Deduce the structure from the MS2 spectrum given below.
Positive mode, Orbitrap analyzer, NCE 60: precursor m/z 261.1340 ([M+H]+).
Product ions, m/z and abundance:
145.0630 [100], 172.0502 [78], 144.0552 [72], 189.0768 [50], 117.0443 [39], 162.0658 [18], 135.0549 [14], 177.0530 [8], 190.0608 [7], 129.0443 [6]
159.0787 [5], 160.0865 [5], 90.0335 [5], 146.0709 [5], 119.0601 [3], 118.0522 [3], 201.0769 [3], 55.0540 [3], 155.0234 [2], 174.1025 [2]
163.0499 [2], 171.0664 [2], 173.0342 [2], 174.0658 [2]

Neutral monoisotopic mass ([M+H]+): 261.1340 - 1.0073 = 260.1267 Da
At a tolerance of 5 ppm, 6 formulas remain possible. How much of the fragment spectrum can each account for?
C8H17ClN8 +1.0 ppm, 31%
C13H16N4O2 -2.3 ppm, 99%
C8H16F4N4O +2.7 ppm, 56%
C12H20O6 +2.8 ppm, 1%
Unlike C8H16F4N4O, C13H16N4O2 can explain m/z 174.1025, namely as C10H12N3+.
The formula C13H16N4O2 best accounts for the observed fragments, at -2.3 ppm and RDBE 8.
Formulas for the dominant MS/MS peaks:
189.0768 C9H9N4O+, loss of C4H8O
172.0502 C9H6N3O+, loss of C4H11NO
146.0709 C8H8N3+, loss of C5H9NO2
145.0630 C8H7N3+, loss of C5H10NO2
144.0552 C8H6N3+, loss of C5H11NO2
129.0443 C8H5N2+, loss of C5H12N2O2
Cleavage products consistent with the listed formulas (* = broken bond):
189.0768 *NC(=O)c1ccc2c(N)ncnc2c1
172.0502 *C(=O)c1ccc2c(N)ncnc2c1
146.0709 *c1ccc2c(N)ncnc2c1
145.0630 *c1ccc2c(N)ncnc2c1
Conclusion: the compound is CCC(CO)NC(=O)c1ccc2c(N)ncnc2c1, formula C13H16N4O2.
